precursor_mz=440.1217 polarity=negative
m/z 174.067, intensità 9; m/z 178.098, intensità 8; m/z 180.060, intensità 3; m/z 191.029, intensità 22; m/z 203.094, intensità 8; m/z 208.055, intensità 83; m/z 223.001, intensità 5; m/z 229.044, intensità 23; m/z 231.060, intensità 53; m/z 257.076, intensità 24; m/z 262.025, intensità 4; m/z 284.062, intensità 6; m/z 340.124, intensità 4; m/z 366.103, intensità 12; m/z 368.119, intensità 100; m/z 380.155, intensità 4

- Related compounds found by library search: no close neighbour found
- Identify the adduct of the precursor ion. [M-H]-
- Possible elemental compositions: C21H23N5O2S2 (-0.8 ppm), C15H22F3N5O5S (-0.9 ppm), C17H25F2NO8S (+4.7 ppm), C15H29Cl2F3N3O2P (-8.3 ppm); 247 CHNOPSFCl formulas within 10 ppm
- Candidate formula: C21H23N5O2S2
- Fragment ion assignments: 231.060 C12H11N2OS-, 229.044 C12H9N2OS-, 223.001 C9H7N2OS2-, 208.055 C9H10N3OS-, 191.029 C9H7N2OS-, 180.060 C8H10N3S-, 178.098 C9H12N3O-
- Contained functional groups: lactam; thioether; thiophene; pyrazole; pyrimidine
- Identify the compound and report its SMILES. C=CCn1c(SC2CCN(c3cc(C)nn3C)C2=O)nc2sc3c(c2c1=O)CCC3
- Instrument: Bruker timsTOF Pro 2
- CE: 40 eV
- Collision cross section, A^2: 211.3
